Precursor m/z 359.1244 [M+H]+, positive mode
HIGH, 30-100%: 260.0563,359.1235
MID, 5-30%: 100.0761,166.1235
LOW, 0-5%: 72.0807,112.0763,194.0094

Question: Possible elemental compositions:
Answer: C16H20F2N2O3S (+2.4 ppm), C21H17F3O2 (-2.6 ppm), C13H16F2N6O4 (-8.3 ppm); 101 CHNOPSFCl formulas within 10 ppm
Question: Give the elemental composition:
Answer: C16H20F2N2O3S
Question: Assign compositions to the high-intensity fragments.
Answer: 260.0563 C11H12F2NO2S+; 194.0094 C6H6F2NO2S+; 100.0761 C5H10NO+
Question: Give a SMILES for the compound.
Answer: O=C(NCC1CC1)C1(NS(=O)(=O)c2cccc(F)c2F)CCCC1
Question: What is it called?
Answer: N-(cyclopropylmethyl)-1-(2,3-difluorobenzenesulfonamido)cyclopentane-1-carboxamide
Question: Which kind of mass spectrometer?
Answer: Bruker timsTOF Pro 2
Question: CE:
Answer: 20 eV
Question: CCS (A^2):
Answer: 177.6
